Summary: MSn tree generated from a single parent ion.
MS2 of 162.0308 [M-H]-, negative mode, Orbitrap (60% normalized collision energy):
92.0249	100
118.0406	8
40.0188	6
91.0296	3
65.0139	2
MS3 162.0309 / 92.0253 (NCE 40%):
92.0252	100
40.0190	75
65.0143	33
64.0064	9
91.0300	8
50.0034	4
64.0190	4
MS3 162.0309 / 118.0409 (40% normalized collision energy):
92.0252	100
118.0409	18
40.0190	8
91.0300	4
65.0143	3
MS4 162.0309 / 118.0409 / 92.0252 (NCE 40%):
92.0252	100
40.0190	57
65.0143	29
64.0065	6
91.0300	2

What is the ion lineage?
C7H4N3O2-, minus CO2 gives C6H4N3-, minus C2H2 gives C4H2N3-
- What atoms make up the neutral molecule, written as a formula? C7H5N3O2
- In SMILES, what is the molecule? n12ccnc1ncc(C(=O)O)c2
- Proper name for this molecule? IMIDAZO[1,2-A]PYRIMIDINE-6-CARBOXYLIC ACID
